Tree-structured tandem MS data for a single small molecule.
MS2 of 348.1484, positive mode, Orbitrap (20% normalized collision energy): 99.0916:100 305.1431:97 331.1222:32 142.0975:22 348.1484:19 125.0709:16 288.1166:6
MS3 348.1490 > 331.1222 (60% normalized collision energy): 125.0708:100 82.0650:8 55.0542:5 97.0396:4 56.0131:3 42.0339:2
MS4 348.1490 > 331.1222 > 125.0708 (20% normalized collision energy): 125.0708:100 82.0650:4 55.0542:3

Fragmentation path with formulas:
C16H22N5O2S+ -(H3N)-> C16H19N4O2S+ -(C10H10N2OS)-> C6H9N2O+
Precursor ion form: [M+H]+
Which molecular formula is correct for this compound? C16H21N5O2S
Identify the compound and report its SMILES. N#Cc1c(NC(=O)CN2CCC(NC(N)=O)C2)sc2c1CCCC2
